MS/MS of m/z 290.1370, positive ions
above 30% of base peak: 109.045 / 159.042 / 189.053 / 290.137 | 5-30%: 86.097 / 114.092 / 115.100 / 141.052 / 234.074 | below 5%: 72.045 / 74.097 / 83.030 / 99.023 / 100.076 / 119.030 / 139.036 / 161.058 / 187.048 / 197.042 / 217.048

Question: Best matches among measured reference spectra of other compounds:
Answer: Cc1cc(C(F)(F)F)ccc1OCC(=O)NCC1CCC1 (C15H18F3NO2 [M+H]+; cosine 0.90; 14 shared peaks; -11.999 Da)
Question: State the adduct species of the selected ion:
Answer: [M+H]+
Question: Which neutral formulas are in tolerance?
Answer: C6H21Cl2N9 (+0.1 ppm), C11H19F4NO3 (-1.3 ppm), C14H18F3NO2 (+2.6 ppm); 24 CHNOPSFCl formulas within 10 ppm
Question: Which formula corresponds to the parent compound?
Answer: C14H18F3NO2
Question: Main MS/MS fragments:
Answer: 189.053 C9H8F3O+; 159.042 C8H6F3+; 86.097 C5H12N+
Question: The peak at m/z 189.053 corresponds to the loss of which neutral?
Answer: C5H11NO
Question: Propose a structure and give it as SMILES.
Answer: Cc1cc(C(F)(F)F)ccc1OCC(=O)NCC(C)C
Question: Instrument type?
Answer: Bruker timsTOF Pro 2
Question: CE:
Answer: 20/40/60 eV combined
Question: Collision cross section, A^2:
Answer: 171.7
